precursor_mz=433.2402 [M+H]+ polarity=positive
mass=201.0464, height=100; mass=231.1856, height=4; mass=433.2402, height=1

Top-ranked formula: C28H33ClN2. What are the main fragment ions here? 231.1856 C15H23N2+, 201.0464 C13H10Cl+. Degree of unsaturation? 13. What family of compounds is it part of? Benzene and substituted derivatives / Diphenylmethanes. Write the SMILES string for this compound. CC(C)(C)c1ccc(CN2CCN(C(c3ccccc3)c3ccc(Cl)cc3)CC2)cc1. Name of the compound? Buclizine. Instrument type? Orbitrap ID-X. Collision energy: 20% (normalized).
